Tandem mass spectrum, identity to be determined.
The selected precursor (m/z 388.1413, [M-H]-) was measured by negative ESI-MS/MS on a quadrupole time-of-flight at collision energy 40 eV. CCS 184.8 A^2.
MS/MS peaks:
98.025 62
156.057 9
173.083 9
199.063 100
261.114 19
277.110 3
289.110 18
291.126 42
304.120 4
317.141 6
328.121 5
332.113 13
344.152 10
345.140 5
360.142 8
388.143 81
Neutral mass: 389.1488
What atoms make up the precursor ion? C21H18N5O3-
Annotate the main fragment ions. 344.152 C20H18N5O-; 291.126 C17H15N4O-; 289.110 C17H13N4O-; 261.114 C16H13N4-; 199.063 C10H7N4O-; 173.083 C9H9N4-; 156.057 C9H6N3-; 98.025 C4H4NO2-
Peak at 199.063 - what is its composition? C10H7N4O-
Precursor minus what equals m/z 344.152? CO2
Formula: C21H19N5O3
What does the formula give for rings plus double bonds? 15
Identify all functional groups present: amide; imide; benzene ring
Give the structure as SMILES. c1cc(C(=O)Nc2cccc(-c3n[nH]c(C)n3)c2)ccc1CN1C(=O)CCC1=O
